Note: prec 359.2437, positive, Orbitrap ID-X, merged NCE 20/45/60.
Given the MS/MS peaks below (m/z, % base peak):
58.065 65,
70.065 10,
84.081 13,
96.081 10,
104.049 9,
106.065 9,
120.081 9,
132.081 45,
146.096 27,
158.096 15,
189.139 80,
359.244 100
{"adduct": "[M+H]+", "neutral_mass": "358.2369", "precursor_ion": "C20H31N4O2+", "fragments": "189.139 C12H17N2+; 132.081 C9H10N+; 58.065 C3H8N+", "diagnostic_ions": "84.081 = tetrahydropyridinium (piperidine type)", "formula": "C20H30N4O2", "rdbe": "8", "groups": "amide; tertiary amine; aniline nitrogen; benzene ring; piperidine", "smiles": "CC(=O)NC1CCCN(C(=O)CN2CCCN(c3ccccc3)CC2)C1"}
